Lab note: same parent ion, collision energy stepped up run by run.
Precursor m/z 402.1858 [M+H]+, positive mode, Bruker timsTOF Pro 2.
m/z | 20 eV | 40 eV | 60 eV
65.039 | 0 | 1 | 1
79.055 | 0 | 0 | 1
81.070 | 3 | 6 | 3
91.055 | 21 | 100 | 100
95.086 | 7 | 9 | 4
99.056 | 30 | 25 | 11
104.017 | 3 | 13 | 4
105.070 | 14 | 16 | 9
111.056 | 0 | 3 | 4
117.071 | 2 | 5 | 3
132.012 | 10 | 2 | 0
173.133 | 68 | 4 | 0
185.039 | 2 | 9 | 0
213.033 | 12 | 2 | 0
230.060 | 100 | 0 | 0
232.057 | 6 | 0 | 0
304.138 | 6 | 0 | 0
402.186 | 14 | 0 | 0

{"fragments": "173.133 C13H17+, 132.012 C4H6NO2S+, 105.070 C8H9+, 104.017 C3H6NOS+, 99.056 C4H7N2O+, 91.055 C7H7+", "formula": "C21H27N3O3S", "name": "N-[cyclohexyl(phenyl)methyl]-2-({[(5-methyl-1,2-oxazol-3-yl)carbamoyl]methyl}sulfanyl)acetamide", "smiles": "N(C(=O)CSCC(=O)Nc1cc(C)on1)C(c1ccccc1)C1CCCCC1"}
